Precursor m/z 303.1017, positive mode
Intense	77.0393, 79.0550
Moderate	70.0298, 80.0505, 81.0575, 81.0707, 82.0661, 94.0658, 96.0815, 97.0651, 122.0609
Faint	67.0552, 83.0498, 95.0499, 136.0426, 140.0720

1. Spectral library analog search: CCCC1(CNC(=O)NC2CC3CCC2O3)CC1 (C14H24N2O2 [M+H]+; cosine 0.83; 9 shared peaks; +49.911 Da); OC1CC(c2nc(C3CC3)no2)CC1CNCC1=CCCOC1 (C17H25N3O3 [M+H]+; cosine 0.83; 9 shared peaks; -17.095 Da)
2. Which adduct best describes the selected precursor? [M+H]+
3. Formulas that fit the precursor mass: C12H18N2O5S (+2.6 ppm), C9H17ClF2N4O3 (-4.3 ppm), C13H11FN6O2 (+5.5 ppm); 56 CHNOPSFCl formulas within 10 ppm
4. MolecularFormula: C12H18N2O5S
5. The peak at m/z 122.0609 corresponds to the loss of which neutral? C5H11NO4S
6. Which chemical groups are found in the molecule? carboxylic acid, sulfone, urea, piperidine
7. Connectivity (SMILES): C1CN(C(=O)N2CCS(=O)(=O)CC2)CC2C1C2C(=O)O
8. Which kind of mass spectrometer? Bruker timsTOF Pro 2
9. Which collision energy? 60 eV
10. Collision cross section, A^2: 169.0
